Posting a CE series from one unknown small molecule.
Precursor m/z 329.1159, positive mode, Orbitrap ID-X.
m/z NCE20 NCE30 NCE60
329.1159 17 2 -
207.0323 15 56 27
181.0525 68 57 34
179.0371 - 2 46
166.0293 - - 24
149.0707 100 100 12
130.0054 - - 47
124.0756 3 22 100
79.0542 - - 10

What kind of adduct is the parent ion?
[M+H]+
Main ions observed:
207.0323 C10H8ClN2O+, 181.0525 C9H10ClN2+, 179.0371 C9H8ClN2+, 149.0707 C8H9N2O+
Provide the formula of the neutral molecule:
C17H17ClN4O
Top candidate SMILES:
CCc1nc2ccc(Cl)cn2c1C(=O)NCc1cc(C)ccn1
